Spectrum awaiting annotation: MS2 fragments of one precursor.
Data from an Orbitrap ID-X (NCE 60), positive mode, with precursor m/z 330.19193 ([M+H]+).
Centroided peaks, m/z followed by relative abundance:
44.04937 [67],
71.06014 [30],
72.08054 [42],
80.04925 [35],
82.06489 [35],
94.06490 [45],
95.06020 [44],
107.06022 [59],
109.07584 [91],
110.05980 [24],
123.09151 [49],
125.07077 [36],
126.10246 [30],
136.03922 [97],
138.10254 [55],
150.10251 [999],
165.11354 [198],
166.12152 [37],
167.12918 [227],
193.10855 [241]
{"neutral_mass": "329.1852", "fragments": "193.10855 C9H13N4O+; 167.12918 C8H15N4+; 165.11354 C8H13N4+; 150.10251 C8H12N3+; 136.03922 C7H6NO2+; 109.07584 C6H9N2+; 107.06022 C6H7N2+; 44.04937 C2H6N+", "formula": "C17H23N5O2", "groups": "aniline nitrogen, urea, benzene ring, pyrimidine", "smiles": "CCOc1ccccc1NC(=O)NCc1cc(C)nc(N(C)C)n1"}
